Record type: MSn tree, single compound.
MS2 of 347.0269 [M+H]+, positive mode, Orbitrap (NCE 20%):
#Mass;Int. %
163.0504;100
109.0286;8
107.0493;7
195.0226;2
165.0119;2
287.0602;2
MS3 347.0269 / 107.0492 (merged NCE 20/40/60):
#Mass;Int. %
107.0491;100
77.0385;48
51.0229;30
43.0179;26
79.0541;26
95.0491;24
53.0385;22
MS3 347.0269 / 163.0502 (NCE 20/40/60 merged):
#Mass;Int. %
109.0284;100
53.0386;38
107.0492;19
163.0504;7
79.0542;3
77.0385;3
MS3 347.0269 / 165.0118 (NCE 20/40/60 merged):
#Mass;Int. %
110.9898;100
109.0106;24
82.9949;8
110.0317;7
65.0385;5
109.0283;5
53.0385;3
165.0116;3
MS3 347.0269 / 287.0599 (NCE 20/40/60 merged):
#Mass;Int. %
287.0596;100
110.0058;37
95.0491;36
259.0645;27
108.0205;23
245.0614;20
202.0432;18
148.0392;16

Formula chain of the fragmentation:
C14H11N4O3S2+, minus C6H4N2OS2 gives C8H7N2O2+
C14H11N4O3S2+, minus C7H6N2O2S gives C7H5N2OS+
C14H11N4O3S2+, minus COS gives C13H11N4O2S+
Formula:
C14H10N4O3S2
2D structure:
Cc1ccc(-c2nnc(CSc3nnc(-c4cccs4)o3)o2)o1
